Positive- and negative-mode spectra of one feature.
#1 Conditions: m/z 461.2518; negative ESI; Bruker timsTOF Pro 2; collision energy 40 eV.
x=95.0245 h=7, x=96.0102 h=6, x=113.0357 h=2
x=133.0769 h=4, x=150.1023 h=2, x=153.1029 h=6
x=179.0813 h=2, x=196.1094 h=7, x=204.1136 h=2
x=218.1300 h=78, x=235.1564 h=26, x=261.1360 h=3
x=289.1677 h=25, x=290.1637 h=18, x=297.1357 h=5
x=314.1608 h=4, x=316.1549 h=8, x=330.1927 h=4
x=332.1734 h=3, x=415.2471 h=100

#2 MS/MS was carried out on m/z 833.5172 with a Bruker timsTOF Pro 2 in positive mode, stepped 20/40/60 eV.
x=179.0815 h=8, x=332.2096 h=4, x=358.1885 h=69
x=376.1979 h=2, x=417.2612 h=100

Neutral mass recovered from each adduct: 416.2536 from 461.2518 as [M+HCOO]-; 416.2550 from 833.5172 as [2M+H]+.
Elemental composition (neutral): C21H32N6O3
Which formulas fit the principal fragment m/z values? from the [2M+H]+ precursor, 417.2612 C21H33N6O3+; 358.1885 C18H24N5O3+; 332.2096 C17H26N5O2+; 179.0815 C9H11N2O2+
In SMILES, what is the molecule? CC(C)NC(=O)c1cnn2c1CC(CNC(=O)CCc1nc(C(C)(C)C)no1)CC2
